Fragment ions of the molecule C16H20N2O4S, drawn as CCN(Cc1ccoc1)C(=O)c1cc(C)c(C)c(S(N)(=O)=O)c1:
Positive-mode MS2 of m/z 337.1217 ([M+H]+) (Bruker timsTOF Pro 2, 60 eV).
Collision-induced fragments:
77.0389	6 = C6H5+;
81.0337	100 = C5H5O+;
91.0546	7;
103.0548	17 = C8H7+;
136.0755	5 = C8H10NO+;
142.0772	7;
149.0055	7 = C8H5OS+;
166.0088	11 = C8H6O2S+
